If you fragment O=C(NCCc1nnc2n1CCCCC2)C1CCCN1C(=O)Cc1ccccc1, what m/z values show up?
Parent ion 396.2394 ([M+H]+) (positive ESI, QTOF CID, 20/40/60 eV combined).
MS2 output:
70.066 (219, C4H8N+), 91.055 (48, C7H7+), 122.072 (48, C6H8N3+), 152.119 (118, C8H14N3+), 164.119 (464, C9H14N3+), 181.145 (583, C9H17N4+), 188.107 (77, C12H14NO+), 191.130 (25, C10H15N4+), 215.118 (96, C13H15N2O+), 278.198 (81, C14H24N5O+), 396.241 (999, C22H30N5O2+)
